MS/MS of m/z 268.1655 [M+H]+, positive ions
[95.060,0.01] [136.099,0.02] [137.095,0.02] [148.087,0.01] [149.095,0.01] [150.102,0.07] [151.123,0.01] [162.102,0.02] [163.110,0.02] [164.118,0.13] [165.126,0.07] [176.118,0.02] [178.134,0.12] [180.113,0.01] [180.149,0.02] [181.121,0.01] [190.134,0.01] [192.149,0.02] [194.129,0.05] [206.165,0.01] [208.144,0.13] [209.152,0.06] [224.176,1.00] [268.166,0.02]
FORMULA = C13H21N3O3
FRAGMENTS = 224.176 C12H22N3O+; 208.144 C11H18N3O+; 164.118 C9H14N3+
GROUPS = carboxylic acid, alcohol, pyrimidine
SMILES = CCN(CCO)c1cc(C(C)(C)C)nc(C(=O)O)n1
INSTRUMENT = Orbitrap ID-X
COLLISION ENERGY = merged NCE 20/30/60
